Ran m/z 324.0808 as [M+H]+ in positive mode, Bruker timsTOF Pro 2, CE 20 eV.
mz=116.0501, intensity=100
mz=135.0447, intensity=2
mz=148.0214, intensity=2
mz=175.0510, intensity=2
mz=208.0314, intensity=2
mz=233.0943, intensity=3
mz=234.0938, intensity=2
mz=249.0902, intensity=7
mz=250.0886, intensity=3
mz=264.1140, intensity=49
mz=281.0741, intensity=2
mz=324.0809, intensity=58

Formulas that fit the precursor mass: C17H13N3O2S (+2.1 ppm), C8H17Cl2F2N5O2 (+2.4 ppm), C8H20Cl2FN5OS (-4.5 ppm), C8H12F2N7O3P (+8.6 ppm), C11H18ClN3O4S (+8.9 ppm); 72 CHNOPSFCl formulas within 10 ppm. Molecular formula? C17H13N3O2S. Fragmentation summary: 116.0501 C8H6N+. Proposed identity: 2-({[5-(2-methoxyphenyl)-1,3,4-oxadiazol-2-yl]sulfanyl}methyl)benzonitrile. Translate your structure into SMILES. COc1ccccc1-c1nnc(SCc2ccccc2C#N)o1.
